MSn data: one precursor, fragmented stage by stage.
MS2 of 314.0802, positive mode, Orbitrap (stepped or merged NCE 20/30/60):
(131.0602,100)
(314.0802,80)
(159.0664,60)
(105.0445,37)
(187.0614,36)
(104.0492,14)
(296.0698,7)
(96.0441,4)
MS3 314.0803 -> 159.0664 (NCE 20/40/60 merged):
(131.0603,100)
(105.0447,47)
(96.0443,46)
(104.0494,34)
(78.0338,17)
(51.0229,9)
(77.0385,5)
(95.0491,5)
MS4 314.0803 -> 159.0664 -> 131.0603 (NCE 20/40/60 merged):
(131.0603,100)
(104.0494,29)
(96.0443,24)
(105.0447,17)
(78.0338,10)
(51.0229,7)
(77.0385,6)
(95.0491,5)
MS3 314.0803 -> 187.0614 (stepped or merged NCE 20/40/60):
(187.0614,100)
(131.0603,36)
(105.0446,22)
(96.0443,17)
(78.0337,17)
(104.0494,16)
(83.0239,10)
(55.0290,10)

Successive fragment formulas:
C15H13ClN5O+ -(C7H6ClNO)-> C8H7N4+ -(N2)-> C8H7N2+
C15H13ClN5O+ -(C6H6ClN)-> C9H7N4O+
How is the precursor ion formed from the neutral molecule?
[M+H]+
Based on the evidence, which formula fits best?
C15H12ClN5O
Assigned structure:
O=C(Cc1nc(-c2ccccn2)n[nH]1)Nc1ccc(Cl)cc1
